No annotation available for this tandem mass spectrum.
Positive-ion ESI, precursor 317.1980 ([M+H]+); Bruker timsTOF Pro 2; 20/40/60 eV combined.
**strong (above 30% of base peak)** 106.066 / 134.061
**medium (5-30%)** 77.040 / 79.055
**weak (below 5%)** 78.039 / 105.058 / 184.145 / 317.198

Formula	C17H24N4O2
Groups	amide; urea; piperidine
Smiles	CC(C)N1C(=O)NC2CN(C(=O)c3cc[nH]c3C3CC3)CCC21
